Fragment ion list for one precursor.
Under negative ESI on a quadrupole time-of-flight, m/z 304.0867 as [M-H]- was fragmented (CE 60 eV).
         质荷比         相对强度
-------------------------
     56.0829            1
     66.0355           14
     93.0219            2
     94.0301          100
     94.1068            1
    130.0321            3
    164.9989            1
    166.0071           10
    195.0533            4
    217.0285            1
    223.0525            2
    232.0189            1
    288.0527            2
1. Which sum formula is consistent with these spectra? C15H16ClN3O2
2. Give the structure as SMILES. CN(C)Cc1cc(NC(=O)c2cc[nH]c(=O)c2)ccc1Cl
